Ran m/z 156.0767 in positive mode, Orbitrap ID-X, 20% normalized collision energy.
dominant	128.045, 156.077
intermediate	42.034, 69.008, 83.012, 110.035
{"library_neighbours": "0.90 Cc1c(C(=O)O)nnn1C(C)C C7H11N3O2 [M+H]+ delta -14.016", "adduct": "[M+H]+", "formula": "C6H9N3O2", "fragments": "128.045 C4H6N3O2+; 110.035 C4H4N3O+", "neutral_losses": "C2H4 (ethylene) to 128.045", "smiles": "CCn1nnc(C)c1C(=O)O"}
